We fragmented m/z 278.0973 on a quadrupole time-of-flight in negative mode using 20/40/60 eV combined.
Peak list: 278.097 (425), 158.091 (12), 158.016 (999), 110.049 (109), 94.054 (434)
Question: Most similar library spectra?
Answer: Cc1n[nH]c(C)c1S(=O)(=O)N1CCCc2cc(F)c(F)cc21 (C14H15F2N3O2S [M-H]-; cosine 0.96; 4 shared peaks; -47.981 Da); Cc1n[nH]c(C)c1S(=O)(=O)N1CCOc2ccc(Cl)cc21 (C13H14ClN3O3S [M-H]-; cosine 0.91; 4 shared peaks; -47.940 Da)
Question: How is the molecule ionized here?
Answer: [M-H]-
Question: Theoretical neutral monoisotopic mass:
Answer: 279.1041
Question: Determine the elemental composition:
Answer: C13H17N3O2S
Question: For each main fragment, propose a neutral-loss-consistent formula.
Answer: 158.016 C5H6N2O2S-; 94.054 C5H6N2-
Question: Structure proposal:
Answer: Cc1cccc(N(C)S(=O)(=O)c2c(C)n[nH]c2C)c1
Question: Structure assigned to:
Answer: N,3,5-trimethyl-N-(3-methylphenyl)-1H-pyrazole-4-sulfonamide
